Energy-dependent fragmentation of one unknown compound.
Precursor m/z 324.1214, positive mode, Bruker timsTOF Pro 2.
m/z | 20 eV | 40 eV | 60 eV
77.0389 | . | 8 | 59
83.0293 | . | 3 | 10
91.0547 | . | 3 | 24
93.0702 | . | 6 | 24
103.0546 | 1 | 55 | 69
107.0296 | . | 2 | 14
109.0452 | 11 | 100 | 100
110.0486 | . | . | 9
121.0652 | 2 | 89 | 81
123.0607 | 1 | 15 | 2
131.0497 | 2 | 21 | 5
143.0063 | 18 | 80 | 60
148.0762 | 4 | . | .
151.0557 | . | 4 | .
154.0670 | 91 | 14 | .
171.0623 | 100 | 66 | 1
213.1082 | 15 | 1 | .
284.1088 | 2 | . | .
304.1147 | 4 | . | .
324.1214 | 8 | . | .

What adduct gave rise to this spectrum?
[M+H]+
For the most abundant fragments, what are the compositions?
123.0607 C8H8F+, 121.0652 C8H9O+, 109.0452 C7H6F+, 107.0296 C7H4F+, 103.0546 C8H7+, 93.0702 C7H9+, 91.0547 C7H7+, 77.0389 C6H5+
Elemental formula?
C17H16F3NO2
Assigned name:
N-{1-[3-(difluoromethoxy)phenyl]ethyl}-2-(3-fluorophenyl)acetamide
SMILES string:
CC(NC(=O)Cc1cccc(F)c1)c1cccc(OC(F)F)c1
